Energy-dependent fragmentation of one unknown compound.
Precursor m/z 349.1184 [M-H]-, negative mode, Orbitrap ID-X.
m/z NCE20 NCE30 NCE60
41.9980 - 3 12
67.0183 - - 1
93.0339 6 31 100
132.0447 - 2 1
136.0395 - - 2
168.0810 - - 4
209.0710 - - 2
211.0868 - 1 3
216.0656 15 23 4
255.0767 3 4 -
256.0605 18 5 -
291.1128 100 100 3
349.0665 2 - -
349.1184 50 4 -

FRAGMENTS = 256.0605 C14H10NO4-, 93.0339 C6H5O-, 41.9980 CNO-
FORMULA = C20H18N2O4
SMILES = O=C(COc1ccccc1)Nc1cccc(C(=O)NCc2ccco2)c1
